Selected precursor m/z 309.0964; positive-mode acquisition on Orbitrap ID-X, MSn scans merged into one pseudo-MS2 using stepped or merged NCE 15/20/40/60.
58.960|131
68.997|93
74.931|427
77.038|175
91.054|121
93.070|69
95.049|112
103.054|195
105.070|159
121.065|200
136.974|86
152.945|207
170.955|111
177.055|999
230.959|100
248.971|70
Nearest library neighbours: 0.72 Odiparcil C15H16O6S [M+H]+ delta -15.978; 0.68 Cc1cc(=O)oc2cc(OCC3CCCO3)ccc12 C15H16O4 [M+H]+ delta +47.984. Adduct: [M+H]+. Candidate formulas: C15H16O7 (-1.6 ppm), C11H12F4N4O2 (-1.7 ppm), C7H19F2N4O3PS (+2.5 ppm), C12H8N10O (+2.8 ppm), C10H19F3O5S (-4.6 ppm); 26 CHNOPSFCl formulas within 5 ppm. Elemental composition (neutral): C15H16O7. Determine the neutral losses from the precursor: C5H8O4 (an anhydropentose) to 177.055. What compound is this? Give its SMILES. Cc1cc(=O)oc2cc(OC3OCC(O)C(O)C3O)ccc12.
